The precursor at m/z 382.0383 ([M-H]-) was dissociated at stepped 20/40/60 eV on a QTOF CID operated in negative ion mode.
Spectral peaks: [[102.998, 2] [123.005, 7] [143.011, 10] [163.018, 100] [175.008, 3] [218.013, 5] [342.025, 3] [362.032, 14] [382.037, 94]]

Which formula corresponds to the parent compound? C17H10ClF4N3O. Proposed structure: Clc1ccccc1-n1ccc(NC(=O)c2ccc(F)cc2C(F)(F)F)n1.
